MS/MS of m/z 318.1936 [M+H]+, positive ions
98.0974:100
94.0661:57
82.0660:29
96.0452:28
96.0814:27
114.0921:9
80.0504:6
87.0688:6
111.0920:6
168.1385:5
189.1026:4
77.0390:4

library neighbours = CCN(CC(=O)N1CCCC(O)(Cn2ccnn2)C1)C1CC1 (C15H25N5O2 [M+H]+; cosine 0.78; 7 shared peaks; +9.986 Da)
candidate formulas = C8H25ClFN9O (+2.7 ppm), C16H23N5O2 (+3.6 ppm), C13H27N5O2S (-7.0 ppm); 16 CHNOPSFCl formulas within 10 ppm
formula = C16H23N5O2
fragments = 168.1385 C10H18NO+; 114.0921 C6H12NO+; 98.0974 C6H12N+; 96.0814 C6H10N+; 96.0452 C5H6NO+; 94.0661 C6H8N+; 82.0660 C5H8N+; 80.0504 C5H6N+
rdbe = 8
smiles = CC(C)(C)C(=O)N1CCC(Cn2nnc(-c3ccco3)n2)CC1
instrument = Bruker timsTOF Pro 2
collision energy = 40 eV
